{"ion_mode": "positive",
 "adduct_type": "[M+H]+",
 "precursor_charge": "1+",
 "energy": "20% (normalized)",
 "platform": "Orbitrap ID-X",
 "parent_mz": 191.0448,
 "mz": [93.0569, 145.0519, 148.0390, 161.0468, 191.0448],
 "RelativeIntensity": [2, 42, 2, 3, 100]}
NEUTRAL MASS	190.0378
FORMULA	C9H6N2O3
RDBE	8
GROUPS	phenol; nitro; benzene ring; pyridine
SMILES	O=[N+]([O-])c1ccc(O)c2ncccc12
NAME	Nitroxoline
